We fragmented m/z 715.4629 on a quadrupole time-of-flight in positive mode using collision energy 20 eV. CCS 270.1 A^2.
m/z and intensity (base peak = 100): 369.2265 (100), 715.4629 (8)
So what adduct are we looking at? [2M+Na]+
Q: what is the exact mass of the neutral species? 346.2369
Chemical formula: C19H30N4O2
